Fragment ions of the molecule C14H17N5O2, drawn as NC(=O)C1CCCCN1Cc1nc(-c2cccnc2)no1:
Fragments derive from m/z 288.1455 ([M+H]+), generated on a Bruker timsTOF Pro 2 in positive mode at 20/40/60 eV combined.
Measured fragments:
(84.081 100) C5H10N+ / (141.103 55) C7H13N2O+ / (243.125 23) C13H15N4O+
(105.045 19) / (113.108 15) C6H13N2+ / (288.147 14) C14H18N5O2+
(96.081 12) C6H10N+ / (148.051 2) C7H6N3O+
